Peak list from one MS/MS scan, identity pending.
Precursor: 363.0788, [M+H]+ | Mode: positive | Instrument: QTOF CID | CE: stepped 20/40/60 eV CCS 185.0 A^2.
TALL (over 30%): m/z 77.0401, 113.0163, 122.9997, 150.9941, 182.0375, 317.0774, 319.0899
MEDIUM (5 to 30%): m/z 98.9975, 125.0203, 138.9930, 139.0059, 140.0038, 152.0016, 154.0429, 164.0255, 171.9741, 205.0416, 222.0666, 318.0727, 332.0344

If [M+H]+ is correct, the neutral compound is 363.0788 - 1.0073 = 362.0715 Da.
Against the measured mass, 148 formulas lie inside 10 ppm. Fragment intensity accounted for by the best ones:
C14H15N6O2PS +0.1 ppm, 97%
C17H12F2N2O5 +0.3 ppm, 97%
C12H13ClF2N6O3 +2.6 ppm, 96%
C14H19ClN2O5S +3.3 ppm, 94%
Product-ion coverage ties C14H19ClN2O5S with C17H12F2N2O5; formula assigned as C14H19ClN2O5S (+3.3 ppm, RDBE 6).
Reading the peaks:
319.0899 C13H20ClN2O3S+, loss of carbon dioxide (CO2)
317.0774 C13H18ClN2O3S+, loss of formic acid (or H2O + CO) (CH2O2)
182.0375 C9H9ClNO+, loss of C5H11NO4S
154.0429 C8H9ClN+, loss of C6H11NO5S
150.9941 C8H4ClO+, loss of C6H16N2O4S
122.9997 C7H4Cl+, loss of C7H16N2O5S
77.0401 C6H5+, loss of C8H15ClN2O5S; phenyl
Rough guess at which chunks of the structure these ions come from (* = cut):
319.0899 *C(CCC)NS(=O)(=O)c1cc(C(=O)NC)cc(Cl)c1C
317.0774 *C(CCC)NS(=O)(=O)c1cc(C(=O)NC)cc(Cl)c1C
182.0375 *c1cc(C(=O)NC)cc(Cl)c1C
150.9941 *C(=O)c1cc(*)c(C)c(Cl)c1
With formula C14H19ClN2O5S, the structure that explains the spectrum is CCCC(NS(=O)(=O)c1cc(C(=O)NC)cc(Cl)c1C)C(=O)O.
